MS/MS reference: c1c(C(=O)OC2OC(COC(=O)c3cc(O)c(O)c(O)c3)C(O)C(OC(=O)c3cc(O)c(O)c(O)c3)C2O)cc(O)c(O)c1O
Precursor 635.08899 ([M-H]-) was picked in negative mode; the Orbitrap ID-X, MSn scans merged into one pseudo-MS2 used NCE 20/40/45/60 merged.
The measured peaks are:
strong (>30%): 124.01656 125.02433 211.02429 271.04476
medium (5-30%): 59.01376 69.03452 78.01106 79.01890 107.01387 168.00639 169.01424 313.05479
